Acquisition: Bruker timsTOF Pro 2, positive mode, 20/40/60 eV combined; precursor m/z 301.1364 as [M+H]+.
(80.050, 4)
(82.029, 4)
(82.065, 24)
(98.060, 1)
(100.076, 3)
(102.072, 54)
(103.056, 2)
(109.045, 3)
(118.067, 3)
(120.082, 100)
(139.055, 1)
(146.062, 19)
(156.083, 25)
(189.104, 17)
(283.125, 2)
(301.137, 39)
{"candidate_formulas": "C14H18F2N2O3 (+1.9 ppm), C18H21O2P (+4.0 ppm), C8H19F2N6O2P (+5.4 ppm), C20H16N2O (+9.5 ppm); 35 CHNOPSFCl formulas within 10 ppm", "formula": "C14H18F2N2O3", "precursor_ion": "C14H19F2N2O3+", "name": "4-fluoro-N-[2-(3-fluorophenoxy)ethyl]-2-(hydroxymethyl)pyrrolidine-1-carboxamide", "smiles": "N(CCOc1cccc(F)c1)C(=O)N1CC(F)CC1CO"}
